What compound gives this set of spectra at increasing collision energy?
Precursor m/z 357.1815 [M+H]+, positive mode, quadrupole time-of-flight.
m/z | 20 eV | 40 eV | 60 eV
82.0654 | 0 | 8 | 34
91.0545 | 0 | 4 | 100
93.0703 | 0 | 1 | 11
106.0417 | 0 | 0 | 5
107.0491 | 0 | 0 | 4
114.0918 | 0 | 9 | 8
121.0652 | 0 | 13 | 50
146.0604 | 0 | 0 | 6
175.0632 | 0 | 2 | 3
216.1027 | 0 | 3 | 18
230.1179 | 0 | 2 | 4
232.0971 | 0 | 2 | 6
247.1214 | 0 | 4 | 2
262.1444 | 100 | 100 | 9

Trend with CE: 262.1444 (C15H20NO3+) dominant early, 91.0545 (C7H7+) dominant late.
FRAGMENTS: 262.1444 C15H20NO3+; 216.1027 C13H14NO2+; 121.0652 C8H9O+; 93.0703 C7H9+; 91.0545 C7H7+; 82.0654 C5H8N+
FORMULA: C20H24N2O4
SMILES: COc1ccccc1CC(=O)N1CC(OC)CC1COc1cccnc1
